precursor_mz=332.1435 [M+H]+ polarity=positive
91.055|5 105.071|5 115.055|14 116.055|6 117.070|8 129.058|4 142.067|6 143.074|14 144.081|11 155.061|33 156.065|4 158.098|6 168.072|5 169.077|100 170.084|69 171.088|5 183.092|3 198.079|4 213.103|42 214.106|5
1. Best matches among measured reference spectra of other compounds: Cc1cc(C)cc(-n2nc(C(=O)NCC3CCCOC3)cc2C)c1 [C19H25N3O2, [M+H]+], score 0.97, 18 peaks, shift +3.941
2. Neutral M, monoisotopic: 331.1354
3. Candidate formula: C17H21N3O2S
4. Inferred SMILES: Cc1cc(C)cc(-n2nc(C(=O)N3CCS(=O)CC3)cc2C)c1
5. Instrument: Bruker timsTOF Pro 2
6. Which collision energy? 60 eV
7. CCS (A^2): 180.0
